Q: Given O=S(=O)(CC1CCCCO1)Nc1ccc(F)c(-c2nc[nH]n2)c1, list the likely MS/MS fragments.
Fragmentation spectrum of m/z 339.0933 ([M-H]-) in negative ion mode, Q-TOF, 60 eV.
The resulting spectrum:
92.0259 3.0
101.0270 9.7
102.0219 8.0
102.0341 8.4
115.0295 31.8
116.0249 17.9
120.0247 5.7
121.0330 36.3 [C4H9O2S-]
127.0293 13.5
128.0368 25.9
129.0333 79.9
141.0202 22.1
147.0356 6.9
149.0394 100.0
150.0380 7.7
155.0357 6.5 [C8H3N4-]
156.0443 90.8
175.0427 22.0 [C8H4FN4-]
176.0498 38.9
177.0590 33.0
Ion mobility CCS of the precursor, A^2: 178.1
